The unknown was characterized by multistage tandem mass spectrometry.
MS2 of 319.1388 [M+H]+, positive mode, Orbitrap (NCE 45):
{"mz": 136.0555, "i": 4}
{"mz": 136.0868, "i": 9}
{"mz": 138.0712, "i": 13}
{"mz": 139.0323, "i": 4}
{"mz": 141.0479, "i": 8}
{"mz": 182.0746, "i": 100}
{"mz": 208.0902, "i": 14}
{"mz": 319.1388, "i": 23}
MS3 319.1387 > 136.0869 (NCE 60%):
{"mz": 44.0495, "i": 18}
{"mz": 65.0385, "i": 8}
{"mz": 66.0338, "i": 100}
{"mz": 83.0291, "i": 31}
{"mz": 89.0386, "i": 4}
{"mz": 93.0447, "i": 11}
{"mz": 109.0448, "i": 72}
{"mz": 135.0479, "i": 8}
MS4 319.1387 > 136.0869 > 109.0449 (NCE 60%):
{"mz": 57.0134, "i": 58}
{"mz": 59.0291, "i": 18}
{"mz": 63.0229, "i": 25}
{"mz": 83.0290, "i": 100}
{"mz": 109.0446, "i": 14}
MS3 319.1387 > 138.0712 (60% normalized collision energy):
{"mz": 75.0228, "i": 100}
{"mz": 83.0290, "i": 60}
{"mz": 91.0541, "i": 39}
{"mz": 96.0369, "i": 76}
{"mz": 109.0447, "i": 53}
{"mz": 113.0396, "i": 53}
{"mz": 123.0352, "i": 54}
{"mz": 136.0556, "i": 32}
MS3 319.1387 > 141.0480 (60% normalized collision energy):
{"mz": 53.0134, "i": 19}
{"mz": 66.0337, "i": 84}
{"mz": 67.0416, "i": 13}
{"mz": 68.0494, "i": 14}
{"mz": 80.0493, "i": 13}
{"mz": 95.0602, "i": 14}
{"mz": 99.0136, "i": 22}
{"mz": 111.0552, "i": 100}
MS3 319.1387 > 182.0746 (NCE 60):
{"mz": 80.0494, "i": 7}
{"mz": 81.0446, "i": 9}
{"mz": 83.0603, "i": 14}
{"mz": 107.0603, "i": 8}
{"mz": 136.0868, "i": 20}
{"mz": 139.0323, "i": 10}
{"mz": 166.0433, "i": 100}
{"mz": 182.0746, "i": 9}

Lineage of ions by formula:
C16H20FN4S+ -(C9H10FNS)-> C7H10N3+
C16H20FN4S+ -(C8H11N3S)-> C8H9FN+
C16H20FN4S+ -(C10H11FN2)-> C6H9N2S+
C16H20FN4S+ -(C8H8FN)-> C8H12N3S+
Empirical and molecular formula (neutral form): C16H19FN4S
Record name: 4-[4-(4-fluorophenyl)piperazin-1-yl]-5-methyl-2-(methylsulfanyl)pyrimidine
Candidate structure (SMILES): CSc1ncc(C)c(N2CCN(c3ccc(F)cc3)CC2)n1
